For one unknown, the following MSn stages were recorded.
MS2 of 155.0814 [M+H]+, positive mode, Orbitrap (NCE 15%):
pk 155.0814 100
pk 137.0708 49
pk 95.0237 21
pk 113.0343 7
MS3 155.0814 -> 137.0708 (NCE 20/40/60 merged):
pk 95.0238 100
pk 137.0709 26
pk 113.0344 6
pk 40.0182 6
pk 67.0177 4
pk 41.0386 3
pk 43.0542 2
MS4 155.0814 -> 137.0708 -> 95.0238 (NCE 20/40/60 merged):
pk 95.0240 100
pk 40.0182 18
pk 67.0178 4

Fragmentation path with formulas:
C7H11N2O2+ -(H2O)-> C7H9N2O+ -(C3H6)-> C4H3N2O+
1. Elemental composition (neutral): C7H10N2O2
2. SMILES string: CC(C)n1ccc(C(=O)O)n1
